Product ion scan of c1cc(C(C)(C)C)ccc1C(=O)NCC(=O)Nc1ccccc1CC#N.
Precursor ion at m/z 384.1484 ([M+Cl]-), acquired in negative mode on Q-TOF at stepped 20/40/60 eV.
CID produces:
[348.173, 100], [330.161, 51], [131.062, 34], [216.103, 18], [141.045, 10], [176.107, 5], [331.171, 4], [171.057, 2], [188.106, 2]
